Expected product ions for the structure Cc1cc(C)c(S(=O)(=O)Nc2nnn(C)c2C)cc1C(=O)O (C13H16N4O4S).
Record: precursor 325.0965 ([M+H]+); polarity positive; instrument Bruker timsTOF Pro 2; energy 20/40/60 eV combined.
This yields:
30-100%: 132.0573, 197.0272 [C9H9O3S+], 307.0864 [C13H15N4O3S+]
5-30%: 78.0463, 103.0545 [C8H7+], 104.0621 [C8H8+], 112.0747, 309.0833, 325.0966 [C13H17N4O4S+]
0-5%: 77.0385 [C6H5+], 83.0607, 91.0542 [C7H7+], 121.0649 [C8H9O+], 123.0263 [C7H7S+], 151.0221 [C8H7OS+], 195.0113 [C9H7O3S+]
Collision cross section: 169.2
